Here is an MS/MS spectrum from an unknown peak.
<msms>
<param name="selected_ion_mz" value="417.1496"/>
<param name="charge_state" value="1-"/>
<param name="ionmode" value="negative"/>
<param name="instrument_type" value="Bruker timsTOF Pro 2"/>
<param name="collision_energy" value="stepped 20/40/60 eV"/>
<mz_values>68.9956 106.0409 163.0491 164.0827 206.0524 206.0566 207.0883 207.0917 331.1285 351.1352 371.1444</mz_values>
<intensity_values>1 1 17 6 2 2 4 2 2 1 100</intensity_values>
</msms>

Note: [M+HCOO]- assumed; M = 417.1496 - 44.9982 = 372.1514 Da.
Even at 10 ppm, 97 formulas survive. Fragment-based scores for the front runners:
C18H18F2N6O +1.0 ppm, 99%
C15H19F3N6O2 -2.0 ppm, 99%
C15H25ClN6OS +4.0 ppm, 99%
C21H17FN6 +4.1 ppm, 99%
Both C15H19F3N6O2 and C21H17FN6 account for the product ions equally. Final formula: C15H19F3N6O2 (-2.0 ppm, RDBE 8).
Diagnostic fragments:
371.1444 C15H18F3N6O2-, loss of formic acid from the adduct (CH2O2)
207.0883 C9H11N4O2-, loss of C7H9F3N2O2
164.0827 C8H10N3O-, loss of C8H10F3N3O3
163.0491 C6H6F3N2-, loss of C10H14N4O4
Bond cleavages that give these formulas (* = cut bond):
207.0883 *C(=O)NC1CCc2nc(COC)nn2C1
164.0827 *C1CCc2nc(COC)nn2C1
163.0491 *c1cn(CC(F)(F)F)nc1C
Final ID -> COCc1nc2n(n1)CC(NC(=O)c1cn(CC(F)(F)F)nc1C)CC2 | C15H19F3N6O2
